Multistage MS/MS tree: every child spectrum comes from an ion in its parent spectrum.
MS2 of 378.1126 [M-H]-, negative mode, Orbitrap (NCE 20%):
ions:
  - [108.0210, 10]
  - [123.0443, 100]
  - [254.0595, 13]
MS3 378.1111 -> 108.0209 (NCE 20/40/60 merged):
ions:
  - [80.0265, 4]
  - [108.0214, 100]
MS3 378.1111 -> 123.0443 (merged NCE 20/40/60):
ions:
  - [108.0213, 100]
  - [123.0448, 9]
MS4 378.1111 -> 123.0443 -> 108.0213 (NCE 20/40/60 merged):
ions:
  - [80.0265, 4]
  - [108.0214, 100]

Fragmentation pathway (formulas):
C17H20N3O5S- -(C10H13N3O3S)-> C7H7O2- -(CH3)-> C6H4O2-
FORMULA: C17H21N3O5S
SMILES: c1cccc(OCCNS(=O)(=O)c2cc3n(c2)CCCNC3=O)c1OC
